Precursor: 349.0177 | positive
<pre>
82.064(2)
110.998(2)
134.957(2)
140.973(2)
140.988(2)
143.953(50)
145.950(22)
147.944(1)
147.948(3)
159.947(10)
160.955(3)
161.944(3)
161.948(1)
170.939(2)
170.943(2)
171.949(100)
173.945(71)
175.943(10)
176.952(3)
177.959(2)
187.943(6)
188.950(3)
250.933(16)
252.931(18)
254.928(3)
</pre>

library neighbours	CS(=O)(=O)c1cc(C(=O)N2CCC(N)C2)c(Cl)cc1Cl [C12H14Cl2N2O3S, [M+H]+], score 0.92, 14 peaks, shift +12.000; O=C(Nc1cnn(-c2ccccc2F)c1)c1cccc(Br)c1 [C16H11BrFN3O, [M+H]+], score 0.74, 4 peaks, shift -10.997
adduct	[M+H]+
formula	C13H14Cl2N2O3S
fragments	250.933 C8H5Cl2O3S+
rdbe	7
smiles	CS(=O)(=O)c1cc(C(=O)NC2C3CNCC32)c(Cl)cc1Cl
name	N-[(1R,5S,6R)-3-azabicyclo[3.1.0]hexan-6-yl]-2,4-dichloro-5-methanesulfonylbenzamide
instrument	Bruker timsTOF Pro 2
collision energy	60 eV
ccs	172.1
